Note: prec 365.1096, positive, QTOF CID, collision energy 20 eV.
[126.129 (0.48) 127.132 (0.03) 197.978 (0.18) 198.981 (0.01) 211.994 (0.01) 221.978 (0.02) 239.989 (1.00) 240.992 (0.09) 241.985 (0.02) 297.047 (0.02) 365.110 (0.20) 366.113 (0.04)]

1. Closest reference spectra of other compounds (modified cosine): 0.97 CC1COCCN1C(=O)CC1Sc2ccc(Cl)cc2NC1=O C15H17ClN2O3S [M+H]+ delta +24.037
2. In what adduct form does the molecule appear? [M+H]+
3. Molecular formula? C18H21ClN2O2S
4. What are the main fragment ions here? 239.989 C10H7ClNO2S+, 197.978 C8H5ClNOS+, 126.129 C8H16N+
5. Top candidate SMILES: O=C1Nc2cc(Cl)ccc2SC1CC(=O)N(C1CCCC1)C1CC1
